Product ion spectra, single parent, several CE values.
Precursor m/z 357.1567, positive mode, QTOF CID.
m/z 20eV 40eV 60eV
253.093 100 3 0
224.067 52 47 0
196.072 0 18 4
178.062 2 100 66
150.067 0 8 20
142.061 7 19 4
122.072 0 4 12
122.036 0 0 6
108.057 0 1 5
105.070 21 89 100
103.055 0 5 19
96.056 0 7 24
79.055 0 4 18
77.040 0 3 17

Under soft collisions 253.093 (C10H13N4O4+) leads; under hard collisions 105.070 (C8H9+) leads.
Question: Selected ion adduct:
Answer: [M+H]+
Question: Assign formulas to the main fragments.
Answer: 253.093 C10H13N4O4+, 224.067 C9H10N3O4+, 196.072 C8H10N3O3+, 178.062 C8H8N3O2+, 150.067 C7H8N3O+, 142.061 C5H8N3O2+, 122.072 C6H8N3+, 105.070 C8H9+
Question: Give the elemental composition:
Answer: C18H20N4O4
Question: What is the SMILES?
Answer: CC(c1ccccc1)N1CC(C(=O)Nc2ccn(CC(=O)O)n2)CC1=O
Question: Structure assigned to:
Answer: 2-{3-[5-oxo-1-(1-phenylethyl)pyrrolidine-3-amido]-1H-pyrazol-1-yl}acetic acid
